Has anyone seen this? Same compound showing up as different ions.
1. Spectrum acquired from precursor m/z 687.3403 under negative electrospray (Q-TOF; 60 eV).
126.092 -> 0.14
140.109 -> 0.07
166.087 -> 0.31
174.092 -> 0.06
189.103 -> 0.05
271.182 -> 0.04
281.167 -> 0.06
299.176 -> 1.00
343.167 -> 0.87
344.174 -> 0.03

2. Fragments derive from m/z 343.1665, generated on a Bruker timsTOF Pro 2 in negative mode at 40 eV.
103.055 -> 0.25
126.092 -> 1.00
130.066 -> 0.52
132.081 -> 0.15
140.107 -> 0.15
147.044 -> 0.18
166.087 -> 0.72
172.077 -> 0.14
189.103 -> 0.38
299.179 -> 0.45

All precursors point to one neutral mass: 344.1738 from 687.3403 as [2M-H]-; 344.1738 from 343.1665 as [M-H]-.
FORMULA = C19H24N2O4
FRAGMENTS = from the [M-H]- precursor, 299.179 C18H23N2O2-, 189.103 C11H13N2O-, 166.087 C9H12NO2-, 130.066 C9H8N-, 126.092 C7H12NO-
SMILES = O=C(O)c1cccc2c1CN(C(=O)CN1CCCCCCC1=O)CC2
